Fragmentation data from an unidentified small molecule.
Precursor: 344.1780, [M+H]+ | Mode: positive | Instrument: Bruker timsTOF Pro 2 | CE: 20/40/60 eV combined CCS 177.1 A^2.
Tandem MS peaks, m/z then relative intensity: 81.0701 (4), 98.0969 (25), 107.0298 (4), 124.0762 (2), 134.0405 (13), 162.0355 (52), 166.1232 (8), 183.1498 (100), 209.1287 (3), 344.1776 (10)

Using [M+H]+, the arithmetic 344.1780 - 1.0073 gives 343.1707 Da for M.
43 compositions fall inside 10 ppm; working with C19H22FN3O2 (+3.3 ppm; RDBE 10).
Observed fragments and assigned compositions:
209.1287 C11H17N2O2+, loss of C8H6FN
183.1498 C10H19N2O+, loss of C9H4FNO
162.0355 C9H5FNO+, loss of C10H18N2O
134.0405 C8H5FN+, loss of C11H18N2O2
98.0969 C6H12N+, loss of C13H11FN2O2
81.0701 C6H9+, loss of C13H14FN3O2
These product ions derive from O=C(c1c[nH]c2cccc(F)c12)N1CCCC(N2CCCC2=O)CC1, molecular formula C19H22FN3O2.
